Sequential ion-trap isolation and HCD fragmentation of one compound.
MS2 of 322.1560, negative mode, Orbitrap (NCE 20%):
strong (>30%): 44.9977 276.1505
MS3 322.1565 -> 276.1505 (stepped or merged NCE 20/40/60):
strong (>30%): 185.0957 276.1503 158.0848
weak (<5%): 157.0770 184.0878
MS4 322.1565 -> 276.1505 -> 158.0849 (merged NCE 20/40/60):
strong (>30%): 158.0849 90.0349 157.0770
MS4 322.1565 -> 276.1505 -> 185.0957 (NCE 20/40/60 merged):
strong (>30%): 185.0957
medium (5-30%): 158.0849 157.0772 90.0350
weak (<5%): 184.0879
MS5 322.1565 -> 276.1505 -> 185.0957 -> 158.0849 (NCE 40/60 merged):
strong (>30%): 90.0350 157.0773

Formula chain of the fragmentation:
C19H20N3O2- -(CH2O2)-> C18H18N3- -(C8H8N)-> C10H10N2-
C19H20N3O2- -(CH2O2)-> C18H18N3- -(C7H7)-> C11H11N3- -(CHN)-> C10H10N2-
1. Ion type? [M+HCOO]-
2. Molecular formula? C18H19N3
3. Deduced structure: Cc1nc(-c2cccc(NCc3ccccc3)c2)[nH]c1C
